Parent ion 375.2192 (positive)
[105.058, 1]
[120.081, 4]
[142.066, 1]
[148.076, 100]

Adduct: [M+H]+
Neutral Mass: 374.2107
Candidate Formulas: C23H26N4O (+3.4 ppm), C13H32F2N6S2 (+5.7 ppm), C12H32ClFN8S (-6.4 ppm); 50 CHNOPSFCl formulas within 10 ppm
Formula: C23H26N4O
Fragments: 148.076 C9H10NO+, 120.081 C8H10N+
Name: N,N-dimethyl-4-{4-[(quinolin-8-yl)methyl]piperazine-1-carbonyl}aniline
Smiles: O=C(c1ccc(N(C)C)cc1)N1CCN(Cc2cccc3cccnc23)CC1
Instrument: Bruker timsTOF Pro 2
Collision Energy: 40 eV
Ccs: 197.5
